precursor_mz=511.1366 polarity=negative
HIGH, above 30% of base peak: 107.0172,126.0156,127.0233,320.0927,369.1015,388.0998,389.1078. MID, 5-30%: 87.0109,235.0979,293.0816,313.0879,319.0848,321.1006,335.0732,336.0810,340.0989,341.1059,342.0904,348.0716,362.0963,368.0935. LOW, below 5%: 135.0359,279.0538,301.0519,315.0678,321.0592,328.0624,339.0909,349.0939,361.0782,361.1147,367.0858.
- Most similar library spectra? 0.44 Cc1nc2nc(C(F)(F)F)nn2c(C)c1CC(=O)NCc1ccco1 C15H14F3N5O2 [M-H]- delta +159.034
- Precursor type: [M-H]-
- Formula: C24H22F2N6O3S
- SMILES: CCN(C)S(=O)(=O)Nc1ccc(F)c(C(=O)c2c[nH]c3ncc(-c4cnc(C5CC5)nc4)cc23)c1F
- Instrument: Orbitrap ID-X
- Energy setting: 60% (normalized)
